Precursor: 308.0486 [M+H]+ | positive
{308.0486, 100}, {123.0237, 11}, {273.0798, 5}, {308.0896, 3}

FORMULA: C15H11ClFNO3
SMILES: O=C(Nc1cc2c(cc1Cl)OCCO2)c1ccccc1F
INSTRUMENT: Orbitrap ID-X
COLLISION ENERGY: NCE 20
